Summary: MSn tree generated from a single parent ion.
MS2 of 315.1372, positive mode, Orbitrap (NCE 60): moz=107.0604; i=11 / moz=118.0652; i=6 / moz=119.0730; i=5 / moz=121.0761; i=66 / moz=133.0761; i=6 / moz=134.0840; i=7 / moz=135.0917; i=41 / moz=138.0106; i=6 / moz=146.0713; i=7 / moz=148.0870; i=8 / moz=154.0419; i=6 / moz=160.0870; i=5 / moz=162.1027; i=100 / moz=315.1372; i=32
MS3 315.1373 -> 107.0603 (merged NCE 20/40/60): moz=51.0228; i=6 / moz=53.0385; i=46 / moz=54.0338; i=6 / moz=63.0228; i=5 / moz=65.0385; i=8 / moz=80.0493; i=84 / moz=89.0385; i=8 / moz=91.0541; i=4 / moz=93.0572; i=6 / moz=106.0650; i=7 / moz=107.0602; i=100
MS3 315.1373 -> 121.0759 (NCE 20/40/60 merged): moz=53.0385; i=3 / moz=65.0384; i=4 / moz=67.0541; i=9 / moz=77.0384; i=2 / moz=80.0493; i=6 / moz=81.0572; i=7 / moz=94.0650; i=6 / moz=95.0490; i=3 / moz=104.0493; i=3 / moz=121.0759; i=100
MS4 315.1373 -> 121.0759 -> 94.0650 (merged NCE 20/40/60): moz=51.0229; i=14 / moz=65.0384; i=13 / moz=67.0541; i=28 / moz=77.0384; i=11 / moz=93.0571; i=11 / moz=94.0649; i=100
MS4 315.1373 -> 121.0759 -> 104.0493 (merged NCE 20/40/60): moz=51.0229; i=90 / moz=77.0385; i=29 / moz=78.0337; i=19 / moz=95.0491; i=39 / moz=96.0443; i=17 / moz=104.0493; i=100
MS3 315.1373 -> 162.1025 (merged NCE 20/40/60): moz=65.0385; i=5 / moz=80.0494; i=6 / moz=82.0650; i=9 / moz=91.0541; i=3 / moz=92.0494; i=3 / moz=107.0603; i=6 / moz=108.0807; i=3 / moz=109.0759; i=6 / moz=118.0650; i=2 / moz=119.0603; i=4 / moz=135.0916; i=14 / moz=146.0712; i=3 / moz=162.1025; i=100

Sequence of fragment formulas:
C17H20ClN4+ -(C11H13ClN2)-> C6H7N2+
C17H20ClN4+ -(C10H11ClN2)-> C7H9N2+ -(CHN)-> C6H8N+
C17H20ClN4+ -(C10H11ClN2)-> C7H9N2+ -(H3N)-> C7H6N+
C17H20ClN4+ -(C8H8ClN)-> C9H12N3+
adduct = [M+H]+
formula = C17H19ClN4
smiles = C1CN(c2ncnc3c2CCC3)CCN1c1cccc(Cl)c1
name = 1-(3-chlorophenyl)-4-{5H,6H,7H-cyclopenta[d]pyrimidin-4-yl}piperazine
